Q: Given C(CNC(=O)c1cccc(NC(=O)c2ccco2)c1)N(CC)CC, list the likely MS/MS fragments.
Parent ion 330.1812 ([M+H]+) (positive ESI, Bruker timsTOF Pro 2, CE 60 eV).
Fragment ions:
#	m/e	I(rel) [%]	ion
1	95.013	100	C5H3O2+
2	103.054	11
3	115.055	14
4	130.066	50	C9H8N+
5	131.050	14	C9H7O+
6	158.060	38	C10H8NO+
7	186.056	35	C11H8NO2+
8	214.051	19	C12H8NO3+
Ion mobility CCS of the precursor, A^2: 185.5
